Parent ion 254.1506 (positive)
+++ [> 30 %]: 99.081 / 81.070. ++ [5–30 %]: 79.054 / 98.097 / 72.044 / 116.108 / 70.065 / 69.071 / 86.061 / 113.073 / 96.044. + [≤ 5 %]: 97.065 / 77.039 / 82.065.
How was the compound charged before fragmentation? [M+H]+
Uncharged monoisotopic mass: 253.1426
Neutral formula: C12H19N3O3
Peak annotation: 116.108 C6H14NO+, 99.081 C6H11O+, 98.097 C6H12N+, 81.070 C6H9+, 79.054 C6H7+, 72.044 C3H6NO+, 70.065 C4H8N+, 69.071 C5H9+
What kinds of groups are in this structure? urea
Canonical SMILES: Cc1noc(C)c1NC(=O)NC(C)C1CCCO1
Which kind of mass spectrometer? Bruker timsTOF Pro 2
Energy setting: 40 eV
CCS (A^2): 155.0
